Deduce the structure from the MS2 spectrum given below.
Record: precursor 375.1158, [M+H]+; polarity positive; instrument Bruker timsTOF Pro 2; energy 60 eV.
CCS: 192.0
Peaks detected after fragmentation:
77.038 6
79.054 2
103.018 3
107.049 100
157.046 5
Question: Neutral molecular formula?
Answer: C19H16F2N2O4
Question: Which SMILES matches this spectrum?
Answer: CN(Cc1ccc(OC(F)F)cc1)C(=O)c1ccc2c(c1)C(=O)N(C)C2=O
